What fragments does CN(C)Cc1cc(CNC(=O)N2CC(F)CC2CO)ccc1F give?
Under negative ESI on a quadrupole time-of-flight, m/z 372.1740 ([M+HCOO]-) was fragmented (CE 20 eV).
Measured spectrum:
Abundant, above 30% of base peak: m/z 306.162 [C16H21FN3O2-]; 326.168 [C16H22F2N3O2-]
Less abundant, 5-30%: m/z 207.093
Low abundance, below 5%: m/z 98.061 [C5H8NO-]; 179.100
Collision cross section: 186.9
